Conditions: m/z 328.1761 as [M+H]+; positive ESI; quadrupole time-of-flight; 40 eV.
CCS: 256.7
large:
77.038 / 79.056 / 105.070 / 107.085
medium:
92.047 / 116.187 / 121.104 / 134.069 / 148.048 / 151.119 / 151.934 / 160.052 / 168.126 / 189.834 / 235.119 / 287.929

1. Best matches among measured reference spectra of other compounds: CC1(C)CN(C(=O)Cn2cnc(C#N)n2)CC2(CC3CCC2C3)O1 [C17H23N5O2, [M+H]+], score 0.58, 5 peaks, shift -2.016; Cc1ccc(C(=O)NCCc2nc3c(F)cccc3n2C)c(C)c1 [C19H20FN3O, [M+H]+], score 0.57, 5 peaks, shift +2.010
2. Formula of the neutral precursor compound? C17H21N5O2
3. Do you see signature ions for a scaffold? 77.038 = phenyl
4. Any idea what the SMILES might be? O=C(CC1CCC2(CCC2)CO1)Nc1cccc(-c2nnn[nH]2)c1
